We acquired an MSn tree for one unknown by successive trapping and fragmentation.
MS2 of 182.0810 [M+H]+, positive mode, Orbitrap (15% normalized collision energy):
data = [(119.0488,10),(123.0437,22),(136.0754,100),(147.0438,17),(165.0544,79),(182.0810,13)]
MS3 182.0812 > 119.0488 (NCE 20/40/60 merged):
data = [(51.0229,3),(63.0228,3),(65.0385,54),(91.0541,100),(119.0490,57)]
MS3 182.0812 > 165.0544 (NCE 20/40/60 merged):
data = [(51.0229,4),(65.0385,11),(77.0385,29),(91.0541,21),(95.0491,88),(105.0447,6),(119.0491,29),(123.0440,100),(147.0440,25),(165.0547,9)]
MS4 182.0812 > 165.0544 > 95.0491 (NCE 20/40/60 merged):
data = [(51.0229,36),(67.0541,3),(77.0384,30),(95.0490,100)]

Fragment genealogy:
C9H12NO3+ -(CH5NO2)-> C8H7O+
C9H12NO3+ -(H3N)-> C9H9O3+ -(C3H2O2)-> C6H7O+
Formula: C9H11NO3
Smiles: NC(Cc1ccc(O)cc1)C(=O)O
Name: L-tyrosine
